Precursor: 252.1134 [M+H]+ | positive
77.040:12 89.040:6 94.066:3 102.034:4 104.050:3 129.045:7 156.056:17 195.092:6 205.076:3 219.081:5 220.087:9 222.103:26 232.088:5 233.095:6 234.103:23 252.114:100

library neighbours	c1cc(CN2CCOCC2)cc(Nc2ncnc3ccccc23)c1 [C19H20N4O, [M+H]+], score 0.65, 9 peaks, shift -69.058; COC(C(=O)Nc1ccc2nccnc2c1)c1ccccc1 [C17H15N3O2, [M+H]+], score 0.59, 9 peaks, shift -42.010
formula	C15H13N3O
fragments	234.103 C15H12N3+, 233.095 C15H11N3+, 222.103 C14H12N3+, 220.087 C14H10N3+, 219.081 C14H9N3+, 129.045 C8H5N2+, 89.040 C7H5+, 77.040 C6H5+
diagnostic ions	77.040 = phenyl
rdbe	11
groups	alcohol, aniline nitrogen, benzene ring, pyrimidine
smiles	OCc1cccc(Nc2ncnc3ccccc23)c1
instrument	Bruker timsTOF Pro 2
collision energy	stepped 20/40/60 eV
ccs	160.5
